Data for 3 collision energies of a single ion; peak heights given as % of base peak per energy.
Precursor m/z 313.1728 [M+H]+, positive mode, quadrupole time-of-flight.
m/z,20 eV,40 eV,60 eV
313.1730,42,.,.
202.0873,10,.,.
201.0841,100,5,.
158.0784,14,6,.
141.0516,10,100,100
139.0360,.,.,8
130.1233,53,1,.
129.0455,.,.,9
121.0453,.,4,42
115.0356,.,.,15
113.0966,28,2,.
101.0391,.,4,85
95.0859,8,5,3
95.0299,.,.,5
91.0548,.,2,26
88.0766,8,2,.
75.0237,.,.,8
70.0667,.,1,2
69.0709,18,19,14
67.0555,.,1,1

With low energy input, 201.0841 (C9H11F2N2O+) is the prominent product ion; with high energy input, 141.0516 (C8H7F2+) is.
Formula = C16H22F2N2O2
Smiles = CC1CC(NC(=O)NCCc2ccc(F)c(F)c2)CC(C)O1
